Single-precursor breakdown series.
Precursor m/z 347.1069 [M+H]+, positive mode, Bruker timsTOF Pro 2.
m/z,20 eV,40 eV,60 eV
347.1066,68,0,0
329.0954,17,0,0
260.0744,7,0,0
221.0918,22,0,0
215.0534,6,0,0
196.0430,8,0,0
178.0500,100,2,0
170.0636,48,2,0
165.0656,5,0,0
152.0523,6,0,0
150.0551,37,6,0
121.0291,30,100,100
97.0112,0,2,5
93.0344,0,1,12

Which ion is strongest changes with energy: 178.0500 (C9H8NO3+) at the low end, 121.0291 (C7H5O2+) at the high end.
Give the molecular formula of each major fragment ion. 329.0954 C17H17N2O3S+; 221.0918 C11H13N2O3+; 178.0500 C9H8NO3+; 170.0636 C8H12NOS+; 150.0551 C8H8NO2+; 121.0291 C7H5O2+; 93.0344 C6H5O+
Provide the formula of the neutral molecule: C17H18N2O4S
Write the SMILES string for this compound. NC(=O)COc1ccccc1C(=O)N1CCOC(c2ccsc2)C1
